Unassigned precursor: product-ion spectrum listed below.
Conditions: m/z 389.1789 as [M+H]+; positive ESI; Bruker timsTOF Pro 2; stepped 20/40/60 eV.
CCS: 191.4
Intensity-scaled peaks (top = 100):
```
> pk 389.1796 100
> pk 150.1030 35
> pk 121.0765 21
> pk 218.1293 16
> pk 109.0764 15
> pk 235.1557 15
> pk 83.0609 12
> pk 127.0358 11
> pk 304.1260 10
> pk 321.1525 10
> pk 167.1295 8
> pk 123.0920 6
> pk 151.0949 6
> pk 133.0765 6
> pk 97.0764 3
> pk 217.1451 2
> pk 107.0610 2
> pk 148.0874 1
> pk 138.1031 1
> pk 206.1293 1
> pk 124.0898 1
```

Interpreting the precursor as [M+H]+ gives M = 389.1789 - 1.0073, i.e. 388.1716 Da.
Of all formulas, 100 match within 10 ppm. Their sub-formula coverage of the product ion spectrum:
C15H28N6O2S2 +0.3 ppm, 100%
C15H20N10O3 -0.9 ppm, 100%
C20H22F2N4O2 +1.4 ppm, 100%
C14H24N6O7 +2.5 ppm, 100%
C20H22F2N4O2 and C15H20N10O3 explain the fragments about equally well. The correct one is C20H22F2N4O2 (+1.4 ppm, RDBE 11).
The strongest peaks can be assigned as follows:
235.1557 C12H19N4O+, loss of C8H4F2O
218.1293 C12H16N3O+, loss of C8H7F2NO
150.1030 C8H12N3+, loss of C12H11F2NO2
121.0765 C7H9N2+, loss of C13H14F2N2O2
109.0764 C6H9N2+, loss of C14H14F2N2O2
These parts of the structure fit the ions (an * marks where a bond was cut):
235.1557 *N1CC(NC(=O)C2CC2)C(c2nccn2C)C1
218.1293 *CC(NC(=O)C1CC1)C(C*)c1nccn1C
150.1030 *C1CN(*)CC1c1nccn1C
109.0764 *CC(*)c1nccn1C
Pretty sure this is Cn1ccnc1C1CN(C(=O)Cc2cc(F)ccc2F)CC1NC(=O)C1CC1 - formula checks out as C20H22F2N4O2.
